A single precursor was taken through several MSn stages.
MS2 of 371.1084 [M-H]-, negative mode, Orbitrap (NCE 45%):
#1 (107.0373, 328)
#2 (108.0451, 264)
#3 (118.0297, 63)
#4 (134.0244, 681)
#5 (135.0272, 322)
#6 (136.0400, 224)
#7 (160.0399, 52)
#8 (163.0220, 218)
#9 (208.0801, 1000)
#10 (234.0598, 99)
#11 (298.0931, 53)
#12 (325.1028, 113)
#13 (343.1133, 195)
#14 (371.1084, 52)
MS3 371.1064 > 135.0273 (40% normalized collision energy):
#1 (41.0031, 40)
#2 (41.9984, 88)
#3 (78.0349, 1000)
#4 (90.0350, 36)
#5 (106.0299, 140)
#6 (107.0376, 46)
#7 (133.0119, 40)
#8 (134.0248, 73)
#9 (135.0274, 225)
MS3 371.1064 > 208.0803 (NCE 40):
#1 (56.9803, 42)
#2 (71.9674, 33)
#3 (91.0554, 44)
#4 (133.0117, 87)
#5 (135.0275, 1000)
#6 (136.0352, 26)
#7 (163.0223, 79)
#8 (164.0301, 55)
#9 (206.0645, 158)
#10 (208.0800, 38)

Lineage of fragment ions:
C19H19N2O4S- -(C11H12N2O4)-> C8H7S-
C19H19N2O4S- -(C8H5NO3)-> C11H14NOS-
Question: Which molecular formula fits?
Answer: C19H20N2O4S
Question: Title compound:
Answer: N5-(2H-1,3-BENZODIOXOL-5-YL)-N2,N2-DIMETHYL-4,5,6,7-TETRAHYDRO-1-BENZOTHIOPHENE-2,5-DICARBOXAMIDE
Question: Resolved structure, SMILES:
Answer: CN(C)C(=O)c1cc2c(s1)CCC(C(=O)Nc1ccc3c(c1)OCO3)C2
